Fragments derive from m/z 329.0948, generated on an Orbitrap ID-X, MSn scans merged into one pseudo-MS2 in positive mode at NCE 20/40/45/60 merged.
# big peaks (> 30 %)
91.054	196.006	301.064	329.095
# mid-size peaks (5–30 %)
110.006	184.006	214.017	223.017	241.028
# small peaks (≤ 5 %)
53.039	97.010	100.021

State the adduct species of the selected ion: [M+H]+. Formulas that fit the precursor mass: C14H20ClF3OS (-0.1 ppm), C17H16N2O3S (-2.0 ppm), C9H15ClF2N6O3 (+4.0 ppm); 43 CHNOPSFCl formulas within 5 ppm. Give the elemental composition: C17H16N2O3S. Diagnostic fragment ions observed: 91.054 = benzyl/tropylium. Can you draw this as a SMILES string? CCOC(=O)c1sc2nc(Cc3ccccc3)[nH]c(=O)c2c1C. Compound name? ethyl 2-benzyl-5-methyl-4-oxo-3,4-dihydrothieno[2,3-d]pyrimidine-6-carboxylate.
